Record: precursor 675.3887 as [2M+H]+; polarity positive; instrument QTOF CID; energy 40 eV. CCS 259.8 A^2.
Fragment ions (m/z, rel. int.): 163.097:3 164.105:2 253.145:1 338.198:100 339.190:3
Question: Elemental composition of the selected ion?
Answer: C38H47N10O2+
Question: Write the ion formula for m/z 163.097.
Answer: C8H11N4+
Question: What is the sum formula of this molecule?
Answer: C19H23N5O
Question: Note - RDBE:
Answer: 11
Question: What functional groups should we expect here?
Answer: amide, tertiary amine, benzene ring
Question: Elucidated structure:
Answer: O=C(NC1CC1)C(c1ccccc1)N1CCn2c(nnc2C2CC2)C1
